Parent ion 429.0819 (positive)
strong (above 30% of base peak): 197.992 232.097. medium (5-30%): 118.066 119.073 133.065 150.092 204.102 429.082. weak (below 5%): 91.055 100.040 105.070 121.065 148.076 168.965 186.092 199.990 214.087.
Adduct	[M+H]+
Neutral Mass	428.0736
Formula	C21H21BrN2O3
Fragments	232.097 C13H14NO3+; 204.102 C12H14NO2+; 197.992 C8H9BrN+
Smiles	Cc1cc(N2CC(C(=O)N3CCc4ccc(O)cc4C3)CC2=O)ccc1Br
Name	1-(4-bromo-3-methylphenyl)-4-(7-hydroxy-1,2,3,4-tetrahydroisoquinoline-2-carbonyl)pyrrolidin-2-one
Instrument	Bruker timsTOF Pro 2
Collision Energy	20/40/60 eV combined
Ccs	200.4
